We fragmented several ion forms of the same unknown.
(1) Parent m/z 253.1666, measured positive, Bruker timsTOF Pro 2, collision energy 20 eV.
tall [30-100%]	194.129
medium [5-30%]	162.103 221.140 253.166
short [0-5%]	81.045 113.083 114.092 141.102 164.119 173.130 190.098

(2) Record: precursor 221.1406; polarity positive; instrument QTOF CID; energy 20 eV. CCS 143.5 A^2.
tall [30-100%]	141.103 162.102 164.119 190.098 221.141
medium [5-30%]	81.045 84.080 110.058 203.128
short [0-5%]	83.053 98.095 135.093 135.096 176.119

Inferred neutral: 252.1593 from 253.1666 as [M+H]+, 252.1595 from 221.1406 as [M+H-CH3OH]+
Question: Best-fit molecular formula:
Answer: C12H20N4O2
Question: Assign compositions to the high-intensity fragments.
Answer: from the [M+H-CH3OH]+ precursor, 190.098 C10H12N3O+; 164.119 C9H14N3+; 162.102 C9H12N3+; 141.103 C7H13N2O+; 84.080 C5H10N+
Question: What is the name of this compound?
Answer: 2-(methoxymethyl)-N-methyl-1-[(1H-pyrazol-3-yl)methyl]pyrrolidine-2-carboxamide
Question: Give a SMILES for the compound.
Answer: C1(COC)(C(=O)NC)CCCN1Cc1cc[nH]n1
